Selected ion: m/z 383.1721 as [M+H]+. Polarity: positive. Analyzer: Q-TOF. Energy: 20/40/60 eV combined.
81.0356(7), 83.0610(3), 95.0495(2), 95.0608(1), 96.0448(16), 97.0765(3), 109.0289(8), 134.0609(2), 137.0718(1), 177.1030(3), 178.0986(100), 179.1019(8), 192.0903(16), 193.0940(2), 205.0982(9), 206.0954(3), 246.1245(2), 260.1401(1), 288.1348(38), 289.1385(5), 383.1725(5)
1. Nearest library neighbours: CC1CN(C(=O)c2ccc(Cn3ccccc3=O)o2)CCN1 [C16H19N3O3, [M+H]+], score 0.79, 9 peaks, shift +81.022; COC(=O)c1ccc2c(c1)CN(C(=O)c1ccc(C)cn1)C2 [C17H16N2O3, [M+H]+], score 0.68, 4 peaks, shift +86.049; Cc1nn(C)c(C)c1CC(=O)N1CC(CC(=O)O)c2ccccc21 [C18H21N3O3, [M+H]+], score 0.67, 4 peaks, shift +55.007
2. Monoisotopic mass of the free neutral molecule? 382.1641
3. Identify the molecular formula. C20H22N4O4
4. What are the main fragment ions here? 288.1348 C15H18N3O3+, 205.0982 C11H13N2O2+, 192.0903 C10H12N2O2+, 178.0986 C9H12N3O+, 177.1030 C10H13N2O+, 109.0289 C6H5O2+, 96.0448 C5H6NO+, 83.0610 C4H7N2+
5. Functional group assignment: amide, tertiary amine, pyridine, piperazine, furan
6. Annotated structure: Cc1cc(CN2CCN(C(=O)c3ccc(Cn4ccccc4=O)o3)CC2)on1
